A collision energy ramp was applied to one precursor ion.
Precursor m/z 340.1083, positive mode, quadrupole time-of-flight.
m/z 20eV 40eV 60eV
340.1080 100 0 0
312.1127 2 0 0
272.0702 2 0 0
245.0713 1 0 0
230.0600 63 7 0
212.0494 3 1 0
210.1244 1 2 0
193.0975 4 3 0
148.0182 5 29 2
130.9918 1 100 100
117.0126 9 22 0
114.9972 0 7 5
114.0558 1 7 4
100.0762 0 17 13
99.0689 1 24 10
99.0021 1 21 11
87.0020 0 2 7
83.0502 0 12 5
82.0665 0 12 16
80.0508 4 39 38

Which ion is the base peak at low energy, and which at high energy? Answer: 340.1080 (C13H18N5O4S+) and 130.9918 (C3H3N2O2S+), respectively.
Ionized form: [M+H]+
Which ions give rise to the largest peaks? 230.0600 C8H12N3O3S+; 130.9918 C3H3N2O2S+; 100.0762 C5H10NO+; 83.0502 C5H7O+; 82.0665 C5H8N+; 80.0508 C5H6N+
Candidate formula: C13H17N5O4S
Predicted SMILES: O=S(=O)(NCC1CCC(c2nc(C3CC3)no2)O1)c1c[nH]cn1
